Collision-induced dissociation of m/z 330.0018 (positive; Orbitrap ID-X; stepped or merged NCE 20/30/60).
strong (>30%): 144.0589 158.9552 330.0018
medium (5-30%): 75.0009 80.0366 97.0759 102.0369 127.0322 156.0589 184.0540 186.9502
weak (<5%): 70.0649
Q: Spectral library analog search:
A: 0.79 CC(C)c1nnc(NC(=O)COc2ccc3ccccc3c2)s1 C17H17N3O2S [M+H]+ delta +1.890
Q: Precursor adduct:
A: [M+H]+
Q: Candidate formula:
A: C10H12BrN5OS
Q: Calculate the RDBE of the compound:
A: 7
Q: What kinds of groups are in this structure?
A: amide, pyrazole, aryl bromide
Q: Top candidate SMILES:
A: CC(C)c1nnc(NC(=O)Cn2cc(Br)cn2)s1
